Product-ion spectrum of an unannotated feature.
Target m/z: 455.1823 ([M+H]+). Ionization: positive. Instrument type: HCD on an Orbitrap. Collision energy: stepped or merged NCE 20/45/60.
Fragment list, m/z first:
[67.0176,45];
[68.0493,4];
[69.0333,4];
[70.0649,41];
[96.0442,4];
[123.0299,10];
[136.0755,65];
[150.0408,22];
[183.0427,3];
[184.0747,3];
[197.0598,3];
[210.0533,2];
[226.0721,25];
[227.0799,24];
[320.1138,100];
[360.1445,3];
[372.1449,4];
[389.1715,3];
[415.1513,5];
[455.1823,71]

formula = C25H22N6O3
name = Tirabrutinib
smiles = CC#CC(=O)N1CCC(n2c(=O)n(-c3ccc(Oc4ccccc4)cc3)c3c(N)ncnc32)C1
